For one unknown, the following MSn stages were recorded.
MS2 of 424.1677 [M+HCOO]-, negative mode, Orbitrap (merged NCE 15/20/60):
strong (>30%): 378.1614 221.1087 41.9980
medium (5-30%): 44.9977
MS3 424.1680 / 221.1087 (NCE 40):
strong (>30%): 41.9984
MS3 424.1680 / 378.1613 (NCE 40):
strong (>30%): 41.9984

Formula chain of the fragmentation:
C23H23FN3O4-, minus CH2O2 gives C22H21FN3O2-
1. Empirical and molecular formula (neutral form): C22H22FN3O2
2. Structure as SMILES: c1cc(F)ccc1C1CCCCN1C(=O)NCc1c[nH]c(=O)c2ccccc12
